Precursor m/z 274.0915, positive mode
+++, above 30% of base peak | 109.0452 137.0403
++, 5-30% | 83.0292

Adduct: [M+H]+
Formula: C12H16FNO3S
Fragments: 137.0403 C8H6FO+, 109.0452 C7H6F+
Smiles: CCS(=O)(=O)CCNC(=O)c1cc(C)ccc1F
Instrument: Bruker timsTOF Pro 2
Collision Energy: 40 eV
Ccs: 156.6
